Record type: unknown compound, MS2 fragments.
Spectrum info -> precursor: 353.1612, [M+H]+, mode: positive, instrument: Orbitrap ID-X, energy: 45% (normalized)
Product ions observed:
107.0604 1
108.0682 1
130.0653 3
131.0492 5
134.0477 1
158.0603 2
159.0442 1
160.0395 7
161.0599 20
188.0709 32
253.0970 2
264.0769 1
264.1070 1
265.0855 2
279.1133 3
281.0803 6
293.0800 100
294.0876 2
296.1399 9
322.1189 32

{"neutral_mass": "352.1535", "precursor_ion": "C19H21N4O3+", "fragments": "322.1189 C18H16N3O3+, 296.1399 C17H18N3O2+, 188.0709 C11H10NO2+, 161.0599 C10H9O2+, 160.0395 C9H6NO2+", "neutral_losses": "CH5N (methylamine) to 322.1189", "formula": "C19H20N4O3", "rdbe": "12", "class": "Benzodiazepines", "groups": "aniline nitrogen, urea, benzene ring", "smiles": "CNC(=O)N1N=C(c2ccc(N)cc2)c2cc3c(cc2CC1C)OCO3"}
